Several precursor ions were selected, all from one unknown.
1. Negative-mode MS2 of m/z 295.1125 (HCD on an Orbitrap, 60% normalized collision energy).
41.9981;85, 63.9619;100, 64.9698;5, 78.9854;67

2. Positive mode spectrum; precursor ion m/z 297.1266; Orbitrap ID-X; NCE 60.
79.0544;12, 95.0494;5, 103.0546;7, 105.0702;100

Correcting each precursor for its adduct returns 296.1198 from 295.1125 as [M-H]-, 296.1193 from 297.1266 as [M+H]+.
Q: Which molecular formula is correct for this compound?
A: C14H20N2O3S
Q: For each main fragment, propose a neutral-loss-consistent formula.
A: from the [M-H]- precursor, 78.9854 CH3O2S-; 64.9698 HO2S-; 63.9619 O2S-; 41.9981 CNO-
Q: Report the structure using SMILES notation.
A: Cc1cccc(CNC2(C(N)=O)CCS(=O)(=O)CC2)c1
